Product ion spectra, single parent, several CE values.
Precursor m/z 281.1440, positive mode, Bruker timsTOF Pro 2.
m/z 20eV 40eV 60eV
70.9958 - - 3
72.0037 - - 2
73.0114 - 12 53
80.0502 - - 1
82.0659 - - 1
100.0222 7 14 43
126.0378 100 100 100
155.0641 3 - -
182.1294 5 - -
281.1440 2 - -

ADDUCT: [M+H]+
FORMULA: C13H20N4OS
SMILES: Cc1csc(C(C)NCc2nc(C(C)(C)C)no2)n1
